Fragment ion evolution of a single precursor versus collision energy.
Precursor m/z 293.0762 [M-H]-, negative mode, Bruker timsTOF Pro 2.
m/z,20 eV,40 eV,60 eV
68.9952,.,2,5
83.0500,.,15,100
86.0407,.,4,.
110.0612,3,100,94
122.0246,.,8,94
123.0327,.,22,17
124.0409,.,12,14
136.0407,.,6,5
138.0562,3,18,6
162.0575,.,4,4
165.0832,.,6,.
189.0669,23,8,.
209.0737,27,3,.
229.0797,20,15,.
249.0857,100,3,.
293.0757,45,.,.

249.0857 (C10H12F3N2O2-) dominates at low energy and 83.0500 (C5H7O-) at high energy.
1. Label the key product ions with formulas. 249.0857 C10H12F3N2O2-, 229.0797 C10H11F2N2O2-, 209.0737 C10H10FN2O2-, 189.0669 C10H9N2O2-, 138.0562 C7H8NO2-, 124.0409 C6H6NO2-, 123.0327 C6H5NO2-, 122.0246 C6H4NO2-
2. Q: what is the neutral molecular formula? C11H13F3N2O4
3. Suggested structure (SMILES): O=C1C(NC(=O)C2(C(=O)O)CC2)CCN1CC(F)(F)F
